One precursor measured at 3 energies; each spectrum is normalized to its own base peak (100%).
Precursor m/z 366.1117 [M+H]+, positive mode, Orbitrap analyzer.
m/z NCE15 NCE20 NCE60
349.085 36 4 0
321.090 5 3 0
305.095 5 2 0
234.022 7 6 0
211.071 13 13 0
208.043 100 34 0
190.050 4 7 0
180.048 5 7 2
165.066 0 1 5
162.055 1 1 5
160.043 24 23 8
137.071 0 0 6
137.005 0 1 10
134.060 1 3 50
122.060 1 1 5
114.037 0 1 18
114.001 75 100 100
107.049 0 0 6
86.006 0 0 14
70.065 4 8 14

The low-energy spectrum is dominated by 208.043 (C10H10NO2S+), the high-energy spectrum by 114.001 (C4H4NOS+).
1. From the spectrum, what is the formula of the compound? C16H19N3O5S
2. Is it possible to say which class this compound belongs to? Organoheterocyclic compounds > Lactams > Beta lactams
3. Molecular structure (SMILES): CC1(C)SC2C(NC(=O)C(N)c3ccc(O)cc3)C(=O)N2C1C(=O)O
4. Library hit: amoxicillin
